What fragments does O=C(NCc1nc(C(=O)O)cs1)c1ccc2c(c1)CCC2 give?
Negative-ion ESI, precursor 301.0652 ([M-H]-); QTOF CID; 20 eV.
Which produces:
• 71.9902 = 5
• 112.0112 = 11
• 216.0481 = 32
• 216.0551 = 5
• 257.0751 = 100
CCS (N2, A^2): 194.2
